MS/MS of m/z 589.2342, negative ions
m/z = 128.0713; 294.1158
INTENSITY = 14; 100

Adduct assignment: [2M-H]-
Which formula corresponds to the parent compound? C15H18FNO4
Deduce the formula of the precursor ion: C30H35F2N2O8-
2D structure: O=C(NCC(C(=O)O)c1ccc(F)cc1)C1CCCOC1
Compound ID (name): 2-(4-fluorophenyl)-3-[(oxan-3-yl)formamido]propanoic acid
Which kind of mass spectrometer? Bruker timsTOF Pro 2
CE: 20 eV
CCS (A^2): 238.7
